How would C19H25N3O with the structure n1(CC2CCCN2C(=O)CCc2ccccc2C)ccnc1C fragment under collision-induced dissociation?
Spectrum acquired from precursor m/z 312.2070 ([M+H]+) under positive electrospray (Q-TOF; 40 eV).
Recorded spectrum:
mz	rel. int.	Annotation
84.081	19	C5H10N+
105.070	47	C8H9+
119.086	3	C9H11+
230.154	100	C15H20NO+
CCS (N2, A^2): 166.0
